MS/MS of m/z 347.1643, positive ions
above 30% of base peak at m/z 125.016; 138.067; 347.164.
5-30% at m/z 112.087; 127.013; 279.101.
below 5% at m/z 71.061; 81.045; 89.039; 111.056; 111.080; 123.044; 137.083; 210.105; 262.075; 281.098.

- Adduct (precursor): [M+H]+
- Theoretical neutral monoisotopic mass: 346.1560
- Possible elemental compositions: C14H24FN4O3P (+0.1 ppm), C18H23ClN4O (+2.8 ppm), C17H24F2O5 (-6.2 ppm); 64 CHNOPSFCl formulas within 10 ppm
- Neutral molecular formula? C18H23ClN4O
- Which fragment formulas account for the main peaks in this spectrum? 279.101 C13H16ClN4O+; 138.067 C6H8N3O+; 137.083 C6H9N4+; 125.016 C7H6Cl+; 112.087 C5H10N3+
- Substructure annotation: amide, benzene ring, pyrazole, aryl chloride
- SMILES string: Clc1ccccc1CN(C(=O)c1c(C)nn(C)c1N)C1CCCC1
- Which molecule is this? 5-amino-N-[(2-chlorophenyl)methyl]-N-cyclopentyl-1,3-dimethyl-1H-pyrazole-4-carboxamide
- Which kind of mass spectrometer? Bruker timsTOF Pro 2
- Energy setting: 20/40/60 eV combined
- CCS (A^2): 181.0
